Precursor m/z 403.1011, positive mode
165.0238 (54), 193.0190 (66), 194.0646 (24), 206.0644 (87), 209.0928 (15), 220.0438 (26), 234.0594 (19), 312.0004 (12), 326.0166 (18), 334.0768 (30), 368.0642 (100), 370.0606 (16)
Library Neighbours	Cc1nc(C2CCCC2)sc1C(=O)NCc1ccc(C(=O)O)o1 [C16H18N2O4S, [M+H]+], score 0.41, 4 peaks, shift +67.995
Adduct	[M+H]+
Candidate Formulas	C25H14N4S (-0.2 ppm), C17H18N6O2S2 (+1.4 ppm), C14H25ClFN2O4PS (-1.7 ppm), C10H21ClFN8O2PS (+4.9 ppm), C20H22Cl2F2O2 (-6.6 ppm); 218 CHNOPSFCl formulas within 10 ppm
Formula	C17H18N6O2S2
Fragments	368.0642 C17H14N5OS2+; 326.0166 C14H8N5OS2+; 234.0594 C12H12NO2S+; 220.0438 C11H10NO2S+; 206.0644 C11H12NOS+; 194.0646 C10H12NOS+; 193.0190 C7H5N4OS+; 165.0238 C6H5N4S+
Groups	amide; thioether; thiophene; imidazole; pyrimidine
Smiles	CC1CCc2c(sc(NC(=O)CSc3ncnc4[nH]cnc34)c2C(N)=O)C1
Instrument	Bruker timsTOF Pro 2
Collision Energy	40 eV
Ccs	199.2
